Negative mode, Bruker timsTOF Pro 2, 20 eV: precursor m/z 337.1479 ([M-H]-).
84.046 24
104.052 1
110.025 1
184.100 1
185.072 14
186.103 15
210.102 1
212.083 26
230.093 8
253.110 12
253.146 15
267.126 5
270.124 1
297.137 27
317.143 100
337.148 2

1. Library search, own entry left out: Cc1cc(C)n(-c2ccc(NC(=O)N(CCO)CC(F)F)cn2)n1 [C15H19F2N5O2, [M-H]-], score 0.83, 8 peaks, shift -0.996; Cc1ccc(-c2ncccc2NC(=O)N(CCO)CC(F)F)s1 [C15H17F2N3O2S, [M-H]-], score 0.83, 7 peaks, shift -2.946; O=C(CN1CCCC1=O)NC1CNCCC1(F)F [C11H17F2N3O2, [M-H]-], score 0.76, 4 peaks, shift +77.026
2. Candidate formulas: C16H20F2N4O2 (-0.8 ppm), C18H23FO5 (+6.6 ppm), C8H21F3N6O5 (+7.8 ppm); 48 CHNOPSFCl formulas within 10 ppm
3. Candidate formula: C16H20F2N4O2
4. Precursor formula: C16H19F2N4O2-
5. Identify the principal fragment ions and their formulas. 317.143 C16H18FN4O2-; 297.137 C16H17N4O2-; 212.083 C12H10N3O-; 186.103 C11H12N3-; 84.046 C4H6NO-
6. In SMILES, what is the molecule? Cc1ccc(-n2cc(NC(=O)N(CCO)CC(F)F)cn2)c(C)c1
